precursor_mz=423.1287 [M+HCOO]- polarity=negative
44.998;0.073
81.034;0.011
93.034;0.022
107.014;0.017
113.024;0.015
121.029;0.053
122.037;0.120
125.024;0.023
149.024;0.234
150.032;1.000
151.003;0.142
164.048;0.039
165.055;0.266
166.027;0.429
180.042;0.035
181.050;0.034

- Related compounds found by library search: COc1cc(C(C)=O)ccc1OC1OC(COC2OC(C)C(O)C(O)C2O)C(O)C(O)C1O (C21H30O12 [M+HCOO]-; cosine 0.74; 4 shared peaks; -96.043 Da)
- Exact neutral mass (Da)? 378.1315
- So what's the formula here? C19H22O8
- Note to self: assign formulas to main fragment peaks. 166.027 C8H6O4-; 165.055 C9H9O3-; 164.048 C9H8O3-; 150.032 C8H6O3-; 149.024 C8H5O3-; 122.037 C7H6O2-; 121.029 C7H5O2-; 44.998 CHO2-
- Rings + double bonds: 9
- Any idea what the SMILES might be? Oc1ccc(C(O)C(CO)Oc2ccc(C(=O)OC)cc2OC)cc1OC
- Which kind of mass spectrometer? Orbitrap ID-X
- CE: NCE 60
